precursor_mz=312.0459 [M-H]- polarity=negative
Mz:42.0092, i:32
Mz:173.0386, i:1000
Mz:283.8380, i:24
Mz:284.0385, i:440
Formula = C15H9ClFN5
Name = 3-[1-(4-chlorophenyl)-1H-tetraazol-5-yl]-5-fluoro-1H-indole
Smiles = Fc1ccc2[nH]cc(-c3nnnn3-c3ccc(Cl)cc3)c2c1
Instrument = Orbitrap ID-X
Collision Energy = NCE 30
